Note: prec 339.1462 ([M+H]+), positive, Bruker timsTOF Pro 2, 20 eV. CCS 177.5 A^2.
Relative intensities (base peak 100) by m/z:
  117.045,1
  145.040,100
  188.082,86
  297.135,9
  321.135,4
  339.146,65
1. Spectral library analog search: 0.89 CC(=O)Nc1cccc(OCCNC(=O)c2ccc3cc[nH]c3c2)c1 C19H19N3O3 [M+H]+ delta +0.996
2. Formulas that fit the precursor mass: C15H19FN4O4 (-0.3 ppm), C10H20ClFN8O2 (+2.2 ppm), C18H18N4O3 (+3.1 ppm), C13H18F4N4O2 (+6.9 ppm); 51 CHNOPSFCl formulas within 10 ppm
3. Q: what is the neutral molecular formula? C18H18N4O3
4. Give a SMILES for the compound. CC(=O)Nc1cccc(OCCNC(=O)c2ccc3[nH]cnc3c2)c1
